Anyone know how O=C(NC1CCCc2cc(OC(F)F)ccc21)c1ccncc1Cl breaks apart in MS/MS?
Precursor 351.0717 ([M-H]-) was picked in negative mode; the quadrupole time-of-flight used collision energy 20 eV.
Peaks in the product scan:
strong (>30%): 111.996 157.047 238.069 351.073
medium (5-30%): 155.002 210.074
